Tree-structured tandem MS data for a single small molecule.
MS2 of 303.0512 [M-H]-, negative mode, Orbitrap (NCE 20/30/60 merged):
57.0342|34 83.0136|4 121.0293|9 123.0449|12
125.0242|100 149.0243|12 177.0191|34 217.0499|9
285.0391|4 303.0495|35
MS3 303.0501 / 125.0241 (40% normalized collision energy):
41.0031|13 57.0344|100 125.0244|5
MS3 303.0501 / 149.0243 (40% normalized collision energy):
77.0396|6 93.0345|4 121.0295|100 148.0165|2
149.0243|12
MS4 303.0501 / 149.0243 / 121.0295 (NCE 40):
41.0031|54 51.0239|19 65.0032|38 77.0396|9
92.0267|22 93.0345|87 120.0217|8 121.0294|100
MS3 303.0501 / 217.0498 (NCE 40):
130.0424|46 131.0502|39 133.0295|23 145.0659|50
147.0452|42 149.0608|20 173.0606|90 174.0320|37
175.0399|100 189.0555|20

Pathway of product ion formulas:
C15H11O7-, minus C9H6O4 gives C6H5O3-
C15H11O7-, minus C7H6O4 gives C8H5O3-, minus CO gives C7H5O2-
C15H11O7-, minus C3H2O3 gives C12H9O4-
Q: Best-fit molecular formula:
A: C15H12O7
Q: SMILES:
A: O=C1c2c(O)cc(O)cc2OC(c2c(O)cccc2O)C1O
